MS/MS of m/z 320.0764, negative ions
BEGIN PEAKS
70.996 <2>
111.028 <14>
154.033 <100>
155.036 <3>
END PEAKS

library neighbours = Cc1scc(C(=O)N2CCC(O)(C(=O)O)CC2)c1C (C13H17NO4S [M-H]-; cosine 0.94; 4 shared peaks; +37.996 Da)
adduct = [M-H]-
neutral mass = 321.0835
candidate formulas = C16H16FNO3S (+0.6 ppm), C12H15N7S2 (+2.0 ppm), C11H19F4NOS2 (-2.3 ppm); 64 CHNOPSFCl formulas within 10 ppm
formula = C16H16FNO3S
fragments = 154.033 C7H8NOS-, 111.028 C6H7S-
name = 3-[(3,5-dimethylthiophen-2-yl)formamido]-2-(4-fluorophenyl)propanoic acid
smiles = C(NC(=O)c1sc(C)cc1C)C(C(=O)O)c1ccc(F)cc1
instrument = Bruker timsTOF Pro 2
collision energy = 20/40/60 eV combined
ccs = 248.8
